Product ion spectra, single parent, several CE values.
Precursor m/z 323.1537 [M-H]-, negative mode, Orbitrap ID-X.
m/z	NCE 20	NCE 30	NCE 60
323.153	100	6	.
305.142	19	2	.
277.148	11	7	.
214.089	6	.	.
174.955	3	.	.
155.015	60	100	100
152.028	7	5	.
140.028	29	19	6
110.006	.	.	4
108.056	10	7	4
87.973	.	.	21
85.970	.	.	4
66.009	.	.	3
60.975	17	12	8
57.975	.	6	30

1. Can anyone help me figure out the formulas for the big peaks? 305.142 C15H21N4OS-; 277.148 C14H21N4S-; 140.028 C5H6N3S-; 60.975 CHOS-
2. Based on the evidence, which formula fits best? C15H24N4O2S
3. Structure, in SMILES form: CC1CCCC(NC(=O)C[S+]([O-])c2n[nH]c(C3CC3)n2)C1C
